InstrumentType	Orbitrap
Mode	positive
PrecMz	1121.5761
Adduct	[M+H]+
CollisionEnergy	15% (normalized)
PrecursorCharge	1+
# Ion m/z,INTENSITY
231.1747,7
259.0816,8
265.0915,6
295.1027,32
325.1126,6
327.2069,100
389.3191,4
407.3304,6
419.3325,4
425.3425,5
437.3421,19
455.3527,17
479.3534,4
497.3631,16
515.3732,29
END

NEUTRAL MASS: 1120.5666
FORMULA: C54H88O24
CLASS: Lipids and lipid-like molecules > Prenol lipids > Triterpenoids
SMILES: CC(=O)OC1CC(C)(C)CC2C13COC21CCC2C4(C)CCC(OC5OCC(OC6OC(CO)C(O)C(O)C6OC6OCC(O)C(O)C6O)C(O)C5OC5OC(CO)C(O)C(O)C5O)C(C)(CO)C4CCC2(C)C1(C)CC3O
REPORTED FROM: Anagallis arvensis
